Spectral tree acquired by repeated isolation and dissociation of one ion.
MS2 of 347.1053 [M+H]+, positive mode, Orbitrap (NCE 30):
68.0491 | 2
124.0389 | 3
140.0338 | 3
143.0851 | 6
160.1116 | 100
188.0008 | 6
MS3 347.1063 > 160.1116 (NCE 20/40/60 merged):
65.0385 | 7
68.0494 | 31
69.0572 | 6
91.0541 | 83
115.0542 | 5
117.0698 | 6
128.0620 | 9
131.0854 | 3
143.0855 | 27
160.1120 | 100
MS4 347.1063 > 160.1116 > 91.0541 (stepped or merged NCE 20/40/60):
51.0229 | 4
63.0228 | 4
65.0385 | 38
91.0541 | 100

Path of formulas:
C17H19N2O4S+ -(C6H5NO4S)-> C11H14N+ -(C4H7N)-> C7H7+
formula: C17H18N2O4S
smiles: c1ncc(C(=O)O)cc1S(=O)(=O)N1CCC(Cc2ccccc2)C1
